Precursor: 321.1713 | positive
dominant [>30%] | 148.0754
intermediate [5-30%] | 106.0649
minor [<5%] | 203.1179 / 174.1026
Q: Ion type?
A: [M+H]+
Q: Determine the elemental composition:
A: C19H20N4O
Q: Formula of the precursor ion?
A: C19H21N4O+
Q: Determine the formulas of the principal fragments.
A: 203.1179 C12H15N2O+, 148.0754 C9H10NO+, 106.0649 C7H8N+
Q: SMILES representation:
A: c1cccc2c1ncn2C1CN(Cc2ccc(NC(C)=O)cc2)C1
Q: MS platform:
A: Orbitrap ID-X
Q: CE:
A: 30% (normalized)
